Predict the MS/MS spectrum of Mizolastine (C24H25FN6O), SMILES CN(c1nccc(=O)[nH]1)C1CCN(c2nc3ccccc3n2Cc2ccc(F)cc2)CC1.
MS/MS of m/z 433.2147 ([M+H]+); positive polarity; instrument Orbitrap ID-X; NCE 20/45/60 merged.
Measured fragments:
major (above 30% of base peak): 254.1093 199.1108 109.0449 | moderate (5-30%): 433.2147 308.1563 280.1251 198.1029 184.0874 172.1000 165.0900 160.0872 158.0716 150.0665 146.0843 146.0714 132.0684 119.0606 118.0527 | minor (below 5%): 133.0637 119.0856
